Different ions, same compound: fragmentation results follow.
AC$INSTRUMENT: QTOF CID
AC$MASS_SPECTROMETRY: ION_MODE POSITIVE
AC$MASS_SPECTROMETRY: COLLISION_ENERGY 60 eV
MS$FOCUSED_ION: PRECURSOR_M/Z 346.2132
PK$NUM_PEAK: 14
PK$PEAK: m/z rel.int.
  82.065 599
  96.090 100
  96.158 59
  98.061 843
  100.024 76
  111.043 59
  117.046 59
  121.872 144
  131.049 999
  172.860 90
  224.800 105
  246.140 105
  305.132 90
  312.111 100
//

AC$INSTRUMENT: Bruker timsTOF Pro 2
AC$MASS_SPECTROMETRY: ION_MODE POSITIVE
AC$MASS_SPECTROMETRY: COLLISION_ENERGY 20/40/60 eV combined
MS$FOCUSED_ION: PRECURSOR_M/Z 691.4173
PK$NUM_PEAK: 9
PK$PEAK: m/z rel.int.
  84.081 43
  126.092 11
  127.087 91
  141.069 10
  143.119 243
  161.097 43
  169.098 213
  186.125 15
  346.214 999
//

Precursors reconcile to 345.2059 from 346.2132 as [M+H]+; 345.2050 from 691.4173 as [2M+H]+.
formula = C19H27N3O3
fragments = from the [2M+H]+ precursor, 346.214 C19H28N3O3+; 169.098 C8H13N2O2+; 161.097 C11H13O+; 143.119 C7H15N2O+; 127.087 C6H11N2O+
name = 4-acetamido-N-[(1r,3r)-3-(3-methoxyphenyl)cyclobutyl]piperidine-1-carboxamide
smiles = COc1cccc(C2CC(NC(=O)N3CCC(NC(C)=O)CC3)C2)c1
